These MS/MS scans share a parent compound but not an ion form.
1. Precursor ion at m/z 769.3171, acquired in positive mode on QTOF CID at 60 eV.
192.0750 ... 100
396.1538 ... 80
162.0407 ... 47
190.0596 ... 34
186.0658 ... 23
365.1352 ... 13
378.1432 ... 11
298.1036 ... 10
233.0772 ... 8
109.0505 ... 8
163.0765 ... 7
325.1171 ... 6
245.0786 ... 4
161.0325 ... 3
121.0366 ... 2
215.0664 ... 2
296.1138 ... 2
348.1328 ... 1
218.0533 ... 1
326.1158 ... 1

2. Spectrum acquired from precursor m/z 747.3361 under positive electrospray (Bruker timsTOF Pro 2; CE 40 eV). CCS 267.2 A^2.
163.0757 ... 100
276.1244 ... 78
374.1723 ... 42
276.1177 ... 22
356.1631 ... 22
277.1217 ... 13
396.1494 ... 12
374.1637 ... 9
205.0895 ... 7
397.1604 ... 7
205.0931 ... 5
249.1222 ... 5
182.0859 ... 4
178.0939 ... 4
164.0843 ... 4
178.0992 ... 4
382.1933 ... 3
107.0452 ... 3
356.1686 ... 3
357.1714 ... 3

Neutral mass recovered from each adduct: 373.1639 from 769.3171 as [2M+Na]+; 373.1644 from 747.3361 as [2M+H]+.
{"formula": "C19H23N3O5", "fragments": "from the [2M+H]+ precursor, 374.1723 C19H24N3O5+; 249.1222 C13H17N2O3+; 163.0757 C10H11O2+", "smiles": "CC=Cc1ccc(OCC(=O)N(C)CC(=O)Nc2cc(C)on2)c(OC)c1"}
